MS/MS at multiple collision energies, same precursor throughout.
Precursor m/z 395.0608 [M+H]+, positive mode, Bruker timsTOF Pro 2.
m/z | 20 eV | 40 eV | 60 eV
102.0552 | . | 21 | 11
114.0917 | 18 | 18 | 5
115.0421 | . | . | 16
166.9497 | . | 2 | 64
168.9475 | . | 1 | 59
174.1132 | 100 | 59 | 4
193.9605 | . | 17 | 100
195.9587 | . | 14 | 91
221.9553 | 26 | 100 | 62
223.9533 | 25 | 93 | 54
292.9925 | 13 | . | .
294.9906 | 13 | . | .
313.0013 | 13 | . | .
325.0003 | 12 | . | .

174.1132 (C8H16NO3+) dominates at low energy and 193.9605 (C8H5BrN+) at high energy.
fragments: 292.9925 C12H10BrN2O2+, 221.9553 C9H5BrNO+, 193.9605 C8H5BrN+, 174.1132 C8H16NO3+, 115.0421 C8H5N+, 114.0917 C6H12NO+, 102.0552 C4H8NO2+
formula: C17H19BrN2O4
smiles: O=C(O)CCN(C(=O)c1[nH]c2ccccc2c1Br)C1CCOCC1
name: 3-[1-(3-bromo-1H-indol-2-yl)-N-(oxan-4-yl)formamido]propanoic acid
